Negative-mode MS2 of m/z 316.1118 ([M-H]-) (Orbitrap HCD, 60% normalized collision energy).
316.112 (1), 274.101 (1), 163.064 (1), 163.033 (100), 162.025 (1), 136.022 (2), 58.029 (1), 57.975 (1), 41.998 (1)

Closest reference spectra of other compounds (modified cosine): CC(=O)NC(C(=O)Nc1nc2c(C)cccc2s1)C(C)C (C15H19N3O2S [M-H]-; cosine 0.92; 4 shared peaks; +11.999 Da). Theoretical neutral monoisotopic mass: 317.1198. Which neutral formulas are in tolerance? C8H23N5O4S2 (-0.2 ppm), C9H22ClFN5O2P (+2.2 ppm), C16H19N3O2S (-2.3 ppm); 24 CHNOPSFCl formulas within 5 ppm. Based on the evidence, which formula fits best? C16H19N3O2S. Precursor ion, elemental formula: C16H18N3O2S-. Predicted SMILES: CC(=O)N1CCC(C(=O)Nc2nc3c(C)cccc3s2)CC1. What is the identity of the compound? 1-acetyl-N-(4-methyl-1,3-benzothiazol-2-yl)piperidine-4-carboxamide.
